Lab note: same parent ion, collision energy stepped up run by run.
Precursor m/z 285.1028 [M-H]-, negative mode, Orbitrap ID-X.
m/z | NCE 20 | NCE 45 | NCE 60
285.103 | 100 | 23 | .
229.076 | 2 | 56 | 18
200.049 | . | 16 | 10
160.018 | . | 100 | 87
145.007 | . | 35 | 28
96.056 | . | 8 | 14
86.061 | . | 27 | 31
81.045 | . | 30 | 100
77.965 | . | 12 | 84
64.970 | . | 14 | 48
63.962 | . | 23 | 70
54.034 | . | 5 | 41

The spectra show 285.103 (C11H17N4O3S-) as the strongest signal at low energy, with 81.045 (C4H5N2-) taking its place at high energy.
{"formula": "C11H18N4O3S", "smiles": "CCC(=O)N1CCC(NS(=O)(=O)c2ccnn2C)C1"}
